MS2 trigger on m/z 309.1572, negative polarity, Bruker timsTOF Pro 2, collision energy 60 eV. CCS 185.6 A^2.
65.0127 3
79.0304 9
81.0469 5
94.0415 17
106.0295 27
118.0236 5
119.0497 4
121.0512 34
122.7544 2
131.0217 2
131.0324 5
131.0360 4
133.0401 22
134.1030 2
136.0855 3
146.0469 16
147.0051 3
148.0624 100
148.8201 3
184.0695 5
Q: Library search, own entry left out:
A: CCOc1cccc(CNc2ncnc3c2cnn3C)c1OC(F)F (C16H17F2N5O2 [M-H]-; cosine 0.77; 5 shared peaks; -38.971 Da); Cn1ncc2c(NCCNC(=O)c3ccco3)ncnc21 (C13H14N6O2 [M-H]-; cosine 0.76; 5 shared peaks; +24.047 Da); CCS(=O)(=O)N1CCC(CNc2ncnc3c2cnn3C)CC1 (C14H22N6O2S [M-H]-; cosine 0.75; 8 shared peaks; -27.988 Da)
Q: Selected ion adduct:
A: [M-H]-
Q: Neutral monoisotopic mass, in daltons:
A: 310.1654
Q: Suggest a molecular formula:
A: C15H18N8
Q: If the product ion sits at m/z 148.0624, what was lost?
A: C9H11N3
Q: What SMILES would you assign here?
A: Cn1ncc2c(NCC3CCCN3c3cccnn3)ncnc21
